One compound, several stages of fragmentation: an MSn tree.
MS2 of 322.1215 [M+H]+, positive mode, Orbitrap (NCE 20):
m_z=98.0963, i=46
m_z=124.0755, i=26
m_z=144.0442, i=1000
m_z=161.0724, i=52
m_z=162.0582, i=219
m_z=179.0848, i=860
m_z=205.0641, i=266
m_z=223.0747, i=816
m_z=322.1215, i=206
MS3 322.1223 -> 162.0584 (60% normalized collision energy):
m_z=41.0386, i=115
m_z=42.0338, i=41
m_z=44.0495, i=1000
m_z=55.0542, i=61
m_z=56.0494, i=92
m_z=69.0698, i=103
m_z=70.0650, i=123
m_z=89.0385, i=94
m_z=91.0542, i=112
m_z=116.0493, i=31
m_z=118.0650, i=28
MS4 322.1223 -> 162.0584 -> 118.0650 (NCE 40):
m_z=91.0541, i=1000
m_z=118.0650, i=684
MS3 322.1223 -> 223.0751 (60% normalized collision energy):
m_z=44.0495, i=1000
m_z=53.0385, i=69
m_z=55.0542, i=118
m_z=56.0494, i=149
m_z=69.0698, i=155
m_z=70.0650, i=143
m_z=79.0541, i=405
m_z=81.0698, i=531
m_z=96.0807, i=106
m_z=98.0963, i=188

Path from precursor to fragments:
C15H20N3O3S+ -(C9H8N2O)-> C6H12NO2S+
{"formula": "C15H19N3O3S", "smiles": "NS(=O)(=O)CC1CCCN(C(=O)c2cc3ccccc3[nH]2)C1"}
